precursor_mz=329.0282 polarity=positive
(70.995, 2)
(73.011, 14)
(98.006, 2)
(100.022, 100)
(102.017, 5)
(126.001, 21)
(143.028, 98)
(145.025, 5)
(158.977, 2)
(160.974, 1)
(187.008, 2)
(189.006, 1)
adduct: [M+H]+
formula: C14H14Cl2N2OS
smiles: O=C(NC(C)(C)c1ccc(Cl)c(Cl)c1)c1scnc1C
instrument: Bruker timsTOF Pro 2
collision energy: 40 eV
ccs: 180.8
